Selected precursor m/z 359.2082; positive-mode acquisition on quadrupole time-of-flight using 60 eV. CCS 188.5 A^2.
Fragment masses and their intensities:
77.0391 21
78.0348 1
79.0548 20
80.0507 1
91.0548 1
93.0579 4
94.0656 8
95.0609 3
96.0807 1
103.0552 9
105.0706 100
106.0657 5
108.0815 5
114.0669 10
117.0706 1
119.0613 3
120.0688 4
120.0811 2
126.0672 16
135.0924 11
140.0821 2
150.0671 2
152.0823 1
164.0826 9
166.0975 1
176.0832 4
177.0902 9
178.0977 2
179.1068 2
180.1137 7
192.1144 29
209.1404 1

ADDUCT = [M+H]+
FORMULA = C19H26N4O3
SMILES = Cc1ccccc1CC(=O)NCC1CC(c2nn(C)c(=O)n2C)CC1O
